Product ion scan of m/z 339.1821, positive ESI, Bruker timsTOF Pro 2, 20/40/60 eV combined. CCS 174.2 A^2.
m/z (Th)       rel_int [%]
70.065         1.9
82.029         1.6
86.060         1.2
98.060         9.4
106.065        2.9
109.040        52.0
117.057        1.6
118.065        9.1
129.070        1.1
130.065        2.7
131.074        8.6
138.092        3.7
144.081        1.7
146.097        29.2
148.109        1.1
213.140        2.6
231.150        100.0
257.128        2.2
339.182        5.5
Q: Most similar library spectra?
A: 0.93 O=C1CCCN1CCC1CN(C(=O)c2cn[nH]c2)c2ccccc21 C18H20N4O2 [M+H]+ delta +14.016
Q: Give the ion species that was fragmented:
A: [M+H]+
Q: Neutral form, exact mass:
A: 338.1743
Q: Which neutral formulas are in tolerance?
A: C11H24ClFN8O (+0.8 ppm), C19H22N4O2 (+1.6 ppm), C16H23FN4O3 (-1.8 ppm), C15H30O6S (-4.4 ppm); 38 CHNOPSFCl formulas within 10 ppm
Q: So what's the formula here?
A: C19H22N4O2
Q: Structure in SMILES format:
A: Cc1[nH]ncc1C(=O)N1CC(CCN2CCCC2=O)c2ccccc21
